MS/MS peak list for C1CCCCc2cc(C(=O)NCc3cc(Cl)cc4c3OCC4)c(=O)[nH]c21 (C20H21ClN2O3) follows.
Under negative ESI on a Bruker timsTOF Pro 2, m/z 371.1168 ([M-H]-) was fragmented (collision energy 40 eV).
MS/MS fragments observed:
           MZ  Relative (%)
---------------------------
     134.0606           2.6
     153.0113           7.0
     155.0271           2.3
     160.0767           6.9
     162.0924          78.0
     182.0372           9.5
     187.0875          13.4
     190.0868           6.0
     205.0982          65.1
     353.1064           4.7
     371.1166         100.0
